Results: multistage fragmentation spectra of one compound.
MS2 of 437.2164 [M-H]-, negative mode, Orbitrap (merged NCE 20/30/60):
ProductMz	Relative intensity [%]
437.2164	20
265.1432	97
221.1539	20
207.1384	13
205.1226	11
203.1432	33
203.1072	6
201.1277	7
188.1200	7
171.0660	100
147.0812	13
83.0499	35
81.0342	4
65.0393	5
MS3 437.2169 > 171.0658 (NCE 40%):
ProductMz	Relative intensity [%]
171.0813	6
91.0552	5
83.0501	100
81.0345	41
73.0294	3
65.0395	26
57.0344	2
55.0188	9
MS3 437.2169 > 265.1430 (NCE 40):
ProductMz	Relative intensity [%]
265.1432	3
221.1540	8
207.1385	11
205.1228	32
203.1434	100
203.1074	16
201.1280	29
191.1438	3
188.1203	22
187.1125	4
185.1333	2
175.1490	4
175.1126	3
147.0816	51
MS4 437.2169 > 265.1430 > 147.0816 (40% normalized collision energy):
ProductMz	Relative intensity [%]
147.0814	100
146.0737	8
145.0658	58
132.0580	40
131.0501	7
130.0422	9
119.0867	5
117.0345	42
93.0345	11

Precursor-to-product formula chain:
C23H33O8- -(C15H22O4)-> C8H11O4-
C23H33O8- -(C8H12O4)-> C15H21O4-
- What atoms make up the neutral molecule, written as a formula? C23H34O8
- Proposed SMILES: CC(O)C(O)C=CC=CC(=O)OC1C=C(C(=O)O)C(O)(CO)C2(C)CCCC(C)(C)C12
